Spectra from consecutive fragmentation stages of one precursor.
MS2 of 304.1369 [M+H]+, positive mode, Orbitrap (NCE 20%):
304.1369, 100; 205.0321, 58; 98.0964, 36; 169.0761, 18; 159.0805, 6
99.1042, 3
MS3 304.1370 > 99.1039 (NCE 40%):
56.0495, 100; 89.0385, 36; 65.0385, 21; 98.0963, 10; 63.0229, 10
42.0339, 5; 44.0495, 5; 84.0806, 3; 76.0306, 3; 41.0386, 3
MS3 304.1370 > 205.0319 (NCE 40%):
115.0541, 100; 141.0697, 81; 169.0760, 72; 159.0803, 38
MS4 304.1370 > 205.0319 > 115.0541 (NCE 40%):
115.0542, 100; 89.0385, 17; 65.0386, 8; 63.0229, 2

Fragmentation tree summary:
C17H22NO2S+ -(C11H9O2S)-> C6H13N+
C17H22NO2S+ -(C6H13N)-> C11H9O2S+
{"formula": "C17H21NO2S", "smiles": "c1cc(C)cc2ccc(S(=O)(=O)N3CCC(C)CC3)cc12"}
